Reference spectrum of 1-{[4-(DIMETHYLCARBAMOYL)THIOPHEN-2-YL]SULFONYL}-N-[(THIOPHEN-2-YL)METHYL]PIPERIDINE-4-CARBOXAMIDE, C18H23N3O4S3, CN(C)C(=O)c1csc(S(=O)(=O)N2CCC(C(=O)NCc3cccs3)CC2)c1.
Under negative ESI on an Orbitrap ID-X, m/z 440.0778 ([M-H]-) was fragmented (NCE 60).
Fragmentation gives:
77.9653 : 1.00 [NO2S-]
79.9811 : 0.04 [H2NO2S-]
82.9959 : 0.11 [C4H3S-]
97.0117 : 0.10 [C5H5S-]
139.0097 : 0.10 [C6H5NOS-]
154.0333 : 0.91 [C7H8NOS-]
198.0232 : 0.04
233.0064 : 0.94
